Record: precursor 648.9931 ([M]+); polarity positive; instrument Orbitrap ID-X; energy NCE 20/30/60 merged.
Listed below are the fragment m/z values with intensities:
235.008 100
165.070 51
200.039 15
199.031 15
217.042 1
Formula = C31H23Cl6N2O+
Groups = benzene ring, imidazole, aryl chloride
Name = Calmidazolium
Smiles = Clc1ccc(C(c2ccc(Cl)cc2)n2cc[n+](CC(OCc3ccc(Cl)cc3Cl)c3ccc(Cl)cc3Cl)c2)cc1
